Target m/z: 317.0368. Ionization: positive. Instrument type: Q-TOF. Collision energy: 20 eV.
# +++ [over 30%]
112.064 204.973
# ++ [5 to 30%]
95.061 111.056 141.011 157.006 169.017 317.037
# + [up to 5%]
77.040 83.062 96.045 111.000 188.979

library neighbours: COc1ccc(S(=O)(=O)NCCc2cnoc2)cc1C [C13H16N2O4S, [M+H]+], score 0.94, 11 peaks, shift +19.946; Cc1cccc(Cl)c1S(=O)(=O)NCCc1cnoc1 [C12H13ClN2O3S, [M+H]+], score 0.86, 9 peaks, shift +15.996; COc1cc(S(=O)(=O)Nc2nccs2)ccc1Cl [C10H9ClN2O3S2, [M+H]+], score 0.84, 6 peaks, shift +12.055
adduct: [M+H]+
candidate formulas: C12H13ClN2O4S (+3.4 ppm), C9H17ClN2O4S2 (-7.3 ppm), C16H5ClN6 (+9.8 ppm); 93 CHNOPSFCl formulas within 10 ppm
formula: C12H13ClN2O4S
precursor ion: C12H14ClN2O4S+
groups: methoxy; sulfonamide; benzene ring; aryl chloride
smiles: COc1ccc(S(=O)(=O)NCCc2cnoc2)cc1Cl
